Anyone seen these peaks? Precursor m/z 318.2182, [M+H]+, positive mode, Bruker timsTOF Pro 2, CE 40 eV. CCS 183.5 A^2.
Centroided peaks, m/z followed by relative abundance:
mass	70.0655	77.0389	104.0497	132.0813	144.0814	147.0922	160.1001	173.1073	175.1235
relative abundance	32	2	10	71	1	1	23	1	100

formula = C18H27N3O2
smiles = O=C(CCN1CCN(c2ccccc2)CC1)NCC1CCOC1
name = N-[(oxolan-3-yl)methyl]-3-(4-phenylpiperazin-1-yl)propanamide
